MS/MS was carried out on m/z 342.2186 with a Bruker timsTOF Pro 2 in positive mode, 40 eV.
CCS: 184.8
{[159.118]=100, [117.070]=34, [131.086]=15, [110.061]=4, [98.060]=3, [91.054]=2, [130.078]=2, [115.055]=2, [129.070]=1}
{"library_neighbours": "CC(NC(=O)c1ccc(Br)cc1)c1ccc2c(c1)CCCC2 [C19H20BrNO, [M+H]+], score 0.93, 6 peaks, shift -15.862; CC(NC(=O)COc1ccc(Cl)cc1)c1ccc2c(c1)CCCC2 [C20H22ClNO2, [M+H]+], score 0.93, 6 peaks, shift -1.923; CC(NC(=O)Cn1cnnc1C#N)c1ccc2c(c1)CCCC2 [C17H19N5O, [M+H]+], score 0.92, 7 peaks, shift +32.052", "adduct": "[M+H]+", "neutral_mass": "341.2103", "candidate_formulas": "C20H27N3O2 (+2.9 ppm), C14H29F2N3O4 (-3.8 ppm), C12H32ClN7S (-4.5 ppm); 28 CHNOPSFCl formulas within 10 ppm", "formula": "C20H27N3O2", "precursor_ion": "C20H28N3O2+", "fragments": "159.118 C12H15+; 131.086 C10H11+; 117.070 C9H9+; 110.061 C6H8NO+", "smiles": "C(=O)(NC(C)c1ccc2c(c1)CCCC2)N(C)Cc1c(C)noc1C"}
